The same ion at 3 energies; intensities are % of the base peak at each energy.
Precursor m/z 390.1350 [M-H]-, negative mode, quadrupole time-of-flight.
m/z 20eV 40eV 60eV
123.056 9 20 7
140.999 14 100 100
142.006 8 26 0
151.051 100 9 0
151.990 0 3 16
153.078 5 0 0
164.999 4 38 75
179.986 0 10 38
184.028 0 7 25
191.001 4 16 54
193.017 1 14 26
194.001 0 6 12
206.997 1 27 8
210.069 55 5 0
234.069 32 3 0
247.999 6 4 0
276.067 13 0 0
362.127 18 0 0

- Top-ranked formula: C18H22ClN5O3
- Candidate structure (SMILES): CN(C)C(=O)Cn1cc(C(=O)Nc2cc(Cl)ccc2OCC2CCC2)nn1
